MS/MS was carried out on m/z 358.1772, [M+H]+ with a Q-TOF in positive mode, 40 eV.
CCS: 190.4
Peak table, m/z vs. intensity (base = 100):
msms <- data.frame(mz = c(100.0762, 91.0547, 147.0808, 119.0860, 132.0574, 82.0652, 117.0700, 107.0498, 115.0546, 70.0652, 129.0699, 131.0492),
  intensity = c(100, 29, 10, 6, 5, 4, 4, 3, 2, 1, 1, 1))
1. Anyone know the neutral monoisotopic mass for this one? 357.1689
2. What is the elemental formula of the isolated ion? C19H24N3O4+
3. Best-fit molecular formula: C19H23N3O4
4. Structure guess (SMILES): COc1ccccc1C1(NC(=O)c2coc(CN3CCC(O)C3)n2)CC1
